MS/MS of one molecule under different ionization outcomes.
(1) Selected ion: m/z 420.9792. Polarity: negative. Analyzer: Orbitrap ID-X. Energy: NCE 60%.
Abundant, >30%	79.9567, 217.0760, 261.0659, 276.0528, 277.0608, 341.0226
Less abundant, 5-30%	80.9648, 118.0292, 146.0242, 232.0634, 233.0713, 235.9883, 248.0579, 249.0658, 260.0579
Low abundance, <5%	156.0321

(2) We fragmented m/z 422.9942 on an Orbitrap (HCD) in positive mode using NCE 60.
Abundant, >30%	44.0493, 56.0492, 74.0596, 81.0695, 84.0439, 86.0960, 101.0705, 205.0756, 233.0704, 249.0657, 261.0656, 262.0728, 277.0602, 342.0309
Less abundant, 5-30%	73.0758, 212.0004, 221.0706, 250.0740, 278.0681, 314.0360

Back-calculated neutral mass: 421.9865 from 420.9792 as [M-H]-; 421.9869 from 422.9942 as [M+H]+.
Neutral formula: C16H10N2O8S2
Which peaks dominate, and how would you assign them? from the [M-H]- precursor, 341.0226 C16H9N2O5S-; 261.0659 C16H9N2O2-; 233.0713 C15H9N2O-; 217.0760 C15H9N2-; 79.9567 O3S-
Give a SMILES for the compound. O=C1C(c2[nH]c3ccc(S(=O)(=O)O)cc3c2O)=Nc2ccc(S(=O)(=O)O)cc21
Title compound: Indigotindisulfonic acid
